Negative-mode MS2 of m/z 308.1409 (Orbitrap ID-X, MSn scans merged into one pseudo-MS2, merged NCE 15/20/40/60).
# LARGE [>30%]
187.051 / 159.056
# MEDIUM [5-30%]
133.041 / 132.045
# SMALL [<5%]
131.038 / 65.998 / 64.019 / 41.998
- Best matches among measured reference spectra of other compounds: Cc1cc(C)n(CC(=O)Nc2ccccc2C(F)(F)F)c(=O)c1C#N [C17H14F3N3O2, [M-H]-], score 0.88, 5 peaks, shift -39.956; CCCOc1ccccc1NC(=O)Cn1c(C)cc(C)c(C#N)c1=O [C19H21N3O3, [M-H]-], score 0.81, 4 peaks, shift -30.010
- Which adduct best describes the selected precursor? [M-H]-
- Formula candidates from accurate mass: C9H21FN7O2P (+1.1 ppm), C18H19N3O2 (+1.5 ppm), C10H20F5N3O2 (+2.0 ppm), C13H20ClN7 (+4.2 ppm); 15 CHNOPSFCl formulas within 5 ppm
- Suggest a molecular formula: C18H19N3O2
- Fingerprint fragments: 41.998 = cyanate
- What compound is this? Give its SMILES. Cc1ccc(NC(=O)Cn2c(C)cc(C)c(C#N)c2=O)cc1C
